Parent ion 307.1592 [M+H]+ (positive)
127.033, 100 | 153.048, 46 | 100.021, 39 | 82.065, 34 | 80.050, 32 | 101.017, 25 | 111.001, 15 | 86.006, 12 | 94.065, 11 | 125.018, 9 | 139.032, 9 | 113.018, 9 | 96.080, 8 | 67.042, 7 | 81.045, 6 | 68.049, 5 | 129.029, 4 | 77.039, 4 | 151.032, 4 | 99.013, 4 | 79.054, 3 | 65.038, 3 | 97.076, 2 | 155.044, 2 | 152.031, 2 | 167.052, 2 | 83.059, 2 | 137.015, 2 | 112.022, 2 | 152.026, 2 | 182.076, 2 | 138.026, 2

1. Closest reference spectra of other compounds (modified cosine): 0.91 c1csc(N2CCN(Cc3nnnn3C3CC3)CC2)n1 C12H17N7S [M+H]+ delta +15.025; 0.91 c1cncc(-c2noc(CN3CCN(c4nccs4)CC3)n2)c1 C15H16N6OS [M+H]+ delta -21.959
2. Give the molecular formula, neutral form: C15H22N4OS
3. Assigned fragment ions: 153.048 C7H9N2S+; 127.033 C5H7N2S+; 111.001 C4H3N2S+; 101.017 C3H5N2S+; 94.065 C6H8N+; 86.006 C3H4NS+; 82.065 C5H8N+; 80.050 C5H6N+
4. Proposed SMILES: CC(C)(C)c1cnc(CN2CCN(c3nccs3)CC2)o1
5. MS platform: Bruker timsTOF Pro 2
6. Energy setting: 60 eV
7. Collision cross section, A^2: 178.2
